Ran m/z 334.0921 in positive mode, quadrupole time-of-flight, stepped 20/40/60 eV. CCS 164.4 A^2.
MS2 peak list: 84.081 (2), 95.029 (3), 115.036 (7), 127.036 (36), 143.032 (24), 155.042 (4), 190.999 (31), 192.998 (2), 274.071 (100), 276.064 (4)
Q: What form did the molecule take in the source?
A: [M+H]+
Q: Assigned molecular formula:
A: C14H17F2NO4S
Q: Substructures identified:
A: carboxylic acid; sulfonamide; benzene ring; piperidine; aryl fluoride
Q: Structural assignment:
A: Cc1cc(S(=O)(=O)N2CCCCC2CC(=O)O)c(F)cc1F
